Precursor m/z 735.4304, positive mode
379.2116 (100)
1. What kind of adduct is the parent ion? [2M+Na]+
2. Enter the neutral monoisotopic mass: 356.2212
3. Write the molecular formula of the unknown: C20H28N4O2
4. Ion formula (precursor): C40H56N8NaO4+
5. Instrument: Bruker timsTOF Pro 2
6. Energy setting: stepped 20/40/60 eV
7. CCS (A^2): 275.2
